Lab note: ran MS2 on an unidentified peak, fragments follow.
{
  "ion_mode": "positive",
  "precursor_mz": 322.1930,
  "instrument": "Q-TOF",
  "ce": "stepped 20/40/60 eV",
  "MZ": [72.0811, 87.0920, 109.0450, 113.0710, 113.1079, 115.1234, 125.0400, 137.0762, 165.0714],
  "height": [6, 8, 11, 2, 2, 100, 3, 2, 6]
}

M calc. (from [M+H]+): 322.1930 - 1.0073 = 321.1857 Da
Mass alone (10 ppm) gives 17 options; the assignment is C17H24FN3O2, error +1.5 ppm, RDBE 7.
Candidate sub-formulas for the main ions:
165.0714 C10H10FO+, loss of C7H15N3O
115.1234 C6H15N2+, loss of C11H10FNO2
109.0450 C7H6F+, loss of C10H19N3O2; fluorobenzyl
87.0920 C4H11N2+, loss of C13H14FNO2
72.0811 C4H10N+, loss of C13H15FN2O2
Final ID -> CN1CCCN(C(=O)NC2CCCOc3ccc(F)cc32)CC1 | C17H24FN3O2
